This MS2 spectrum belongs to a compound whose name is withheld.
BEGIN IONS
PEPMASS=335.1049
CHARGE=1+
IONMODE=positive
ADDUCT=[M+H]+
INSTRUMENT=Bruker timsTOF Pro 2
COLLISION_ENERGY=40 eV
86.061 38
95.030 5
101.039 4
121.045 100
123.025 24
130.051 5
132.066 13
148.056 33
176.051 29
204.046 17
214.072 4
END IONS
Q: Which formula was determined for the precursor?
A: C16H16FN2O5+
Q: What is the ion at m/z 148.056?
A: C9H7FN+
Q: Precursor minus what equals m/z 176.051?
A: C6H9NO4
Q: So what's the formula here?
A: C16H15FN2O5
Q: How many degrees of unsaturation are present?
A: 10
Q: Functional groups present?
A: carboxylic acid; amide; benzene ring; morpholine; aryl fluoride
Q: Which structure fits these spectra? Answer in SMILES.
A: O=C(O)C1CN(C(=O)Cc2coc(-c3ccc(F)cc3)n2)CCO1
